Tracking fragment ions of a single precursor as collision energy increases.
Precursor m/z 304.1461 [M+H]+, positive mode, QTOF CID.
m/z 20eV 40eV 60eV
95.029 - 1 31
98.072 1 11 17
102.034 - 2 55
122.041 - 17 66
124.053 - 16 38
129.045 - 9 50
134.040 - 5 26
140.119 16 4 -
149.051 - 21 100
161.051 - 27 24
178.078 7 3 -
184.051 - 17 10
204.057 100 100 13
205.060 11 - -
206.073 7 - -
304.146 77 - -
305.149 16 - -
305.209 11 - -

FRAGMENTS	204.057 C10H7FN3O+, 184.051 C10H6N3O+, 161.051 C9H6FN2+, 95.029 C6H4F+
FORMULA	C16H18FN3O2
SMILES	CC(O)(C(=O)Nc1cnn(-c2ccccc2F)c1)C1CCC1
